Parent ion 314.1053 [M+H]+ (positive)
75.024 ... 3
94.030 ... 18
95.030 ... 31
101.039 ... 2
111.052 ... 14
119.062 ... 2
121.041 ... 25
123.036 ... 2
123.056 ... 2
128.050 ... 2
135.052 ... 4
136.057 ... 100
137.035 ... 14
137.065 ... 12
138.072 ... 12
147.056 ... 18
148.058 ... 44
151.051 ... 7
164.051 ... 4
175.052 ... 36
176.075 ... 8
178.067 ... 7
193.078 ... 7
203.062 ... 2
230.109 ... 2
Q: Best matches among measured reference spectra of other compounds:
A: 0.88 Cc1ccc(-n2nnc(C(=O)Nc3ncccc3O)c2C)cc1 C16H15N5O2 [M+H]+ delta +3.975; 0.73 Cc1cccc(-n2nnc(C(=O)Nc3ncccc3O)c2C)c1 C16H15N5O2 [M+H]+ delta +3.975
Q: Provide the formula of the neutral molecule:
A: C15H12FN5O2
Q: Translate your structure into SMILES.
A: Cc1c(C(=O)Nc2ncccc2O)nnn1-c1ccc(F)cc1
Q: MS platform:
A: Bruker timsTOF Pro 2
Q: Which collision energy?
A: 40 eV
Q: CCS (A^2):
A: 173.1
